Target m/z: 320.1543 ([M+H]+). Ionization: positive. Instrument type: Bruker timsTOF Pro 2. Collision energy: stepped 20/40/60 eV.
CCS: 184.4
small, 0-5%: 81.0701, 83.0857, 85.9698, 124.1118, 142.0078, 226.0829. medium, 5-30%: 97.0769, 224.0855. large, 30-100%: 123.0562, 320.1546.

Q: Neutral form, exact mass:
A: 319.1467
Q: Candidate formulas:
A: C15H21N5OS (+1.1 ppm), C12H19F6N3 (-4.1 ppm), C13H26N3O2PS (-4.1 ppm), C10H21F4N5S (+5.2 ppm); 32 CHNOPSFCl formulas within 10 ppm
Q: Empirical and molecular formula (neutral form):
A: C15H21N5OS
Q: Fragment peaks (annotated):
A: 224.0855 C10H14N3OS+; 142.0078 C4H4N3OS+; 123.0562 C6H7N2O+; 97.0769 C5H9N2+
Q: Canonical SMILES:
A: Cc1cc(C(=O)Nc2nnc(CC3CCCCC3)s2)n(C)n1
